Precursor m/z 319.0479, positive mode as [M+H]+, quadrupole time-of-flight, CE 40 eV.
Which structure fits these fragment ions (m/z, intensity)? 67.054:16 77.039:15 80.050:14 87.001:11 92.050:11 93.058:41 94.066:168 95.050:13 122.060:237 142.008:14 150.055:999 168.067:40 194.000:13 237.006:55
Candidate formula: C11H9F3N4O2S. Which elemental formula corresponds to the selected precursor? C11H10F3N4O2S+. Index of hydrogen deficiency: 8. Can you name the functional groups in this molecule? amide, trifluoromethyl. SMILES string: O=C(Nc1nnc(C(F)(F)F)s1)c1coc(CC2CC2)n1. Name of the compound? 2-(cyclopropylmethyl)-N-[5-(trifluoromethyl)-1,3,4-thiadiazol-2-yl]-1,3-oxazole-4-carboxamide.
